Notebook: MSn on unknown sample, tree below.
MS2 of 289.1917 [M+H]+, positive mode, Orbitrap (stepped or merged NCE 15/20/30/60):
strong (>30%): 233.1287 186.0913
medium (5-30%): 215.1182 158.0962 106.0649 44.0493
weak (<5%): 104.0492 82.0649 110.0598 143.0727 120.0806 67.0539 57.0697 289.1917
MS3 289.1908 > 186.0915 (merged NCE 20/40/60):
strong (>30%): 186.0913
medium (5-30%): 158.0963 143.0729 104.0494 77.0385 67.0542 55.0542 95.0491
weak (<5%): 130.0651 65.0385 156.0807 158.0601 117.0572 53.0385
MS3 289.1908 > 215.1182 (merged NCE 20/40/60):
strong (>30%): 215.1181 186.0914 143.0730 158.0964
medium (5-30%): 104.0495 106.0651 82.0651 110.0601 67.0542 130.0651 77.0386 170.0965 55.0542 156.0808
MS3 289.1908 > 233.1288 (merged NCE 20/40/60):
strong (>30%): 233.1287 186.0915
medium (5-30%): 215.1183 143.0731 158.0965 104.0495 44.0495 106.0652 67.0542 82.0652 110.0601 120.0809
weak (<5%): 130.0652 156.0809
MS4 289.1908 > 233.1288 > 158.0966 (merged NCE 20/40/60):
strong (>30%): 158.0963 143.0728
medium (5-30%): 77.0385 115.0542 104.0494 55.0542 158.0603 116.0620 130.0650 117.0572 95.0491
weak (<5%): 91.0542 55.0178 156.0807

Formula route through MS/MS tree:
C17H25N2O2+ -(C5H13NO)-> C12H12NO+
C17H25N2O2+ -(C4H10O)-> C13H15N2O+
C17H25N2O2+ -(C4H8)-> C13H17N2O2+ -(C2H5NO2)-> C11H12N+
1. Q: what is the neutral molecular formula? C17H24N2O2
2. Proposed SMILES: CC(C)(C)OC(=O)C12CNCC1CN(c1ccccc1)C2
3. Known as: tert-Butyl (3aR,6aR)-2-phenylhexahydropyrrolo[3,4-c]pyrrole-3a(1H)-carboxylate
